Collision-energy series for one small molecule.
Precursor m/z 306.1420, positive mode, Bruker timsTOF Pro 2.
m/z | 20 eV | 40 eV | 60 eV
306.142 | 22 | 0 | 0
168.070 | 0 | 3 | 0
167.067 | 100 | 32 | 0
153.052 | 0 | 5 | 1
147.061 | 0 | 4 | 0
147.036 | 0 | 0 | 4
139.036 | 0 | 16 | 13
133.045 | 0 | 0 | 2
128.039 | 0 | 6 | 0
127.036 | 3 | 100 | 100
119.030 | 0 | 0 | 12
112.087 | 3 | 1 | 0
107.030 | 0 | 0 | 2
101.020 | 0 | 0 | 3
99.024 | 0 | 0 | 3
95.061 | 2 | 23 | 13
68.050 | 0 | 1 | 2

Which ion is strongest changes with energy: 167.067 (C10H9F2+) at the low end, 127.036 (C7H5F2+) at the high end.
{"adduct": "[M+H]+", "fragments": "167.067 C10H9F2+, 139.036 C8H5F2+, 127.036 C7H5F2+", "formula": "C16H17F2N3O", "smiles": "O=C(NCCc1cn[nH]c1)C1(c2c(F)cccc2F)CCC1", "name": "1-(2,6-difluorophenyl)-N-[2-(1H-pyrazol-4-yl)ethyl]cyclobutane-1-carboxamide"}
